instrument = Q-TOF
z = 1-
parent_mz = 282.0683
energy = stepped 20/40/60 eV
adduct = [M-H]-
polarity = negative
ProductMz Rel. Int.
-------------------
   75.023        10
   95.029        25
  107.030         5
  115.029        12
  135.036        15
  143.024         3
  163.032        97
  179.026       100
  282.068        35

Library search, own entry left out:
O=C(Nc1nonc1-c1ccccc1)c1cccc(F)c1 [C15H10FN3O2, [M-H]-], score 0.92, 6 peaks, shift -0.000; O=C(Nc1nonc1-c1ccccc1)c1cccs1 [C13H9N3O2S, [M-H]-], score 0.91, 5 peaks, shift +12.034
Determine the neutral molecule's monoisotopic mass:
283.0757
What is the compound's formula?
C15H10FN3O2
Main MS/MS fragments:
143.024 C8H3N2O-, 115.029 C7H3N2-, 107.030 C7H4F-, 95.029 C6H4F-, 75.023 C6H3-
What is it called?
2-fluoro-N-(4-phenyl-1,2,5-oxadiazol-3-yl)benzamide
Canonical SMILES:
O=C(Nc1nonc1-c1ccccc1)c1ccccc1F
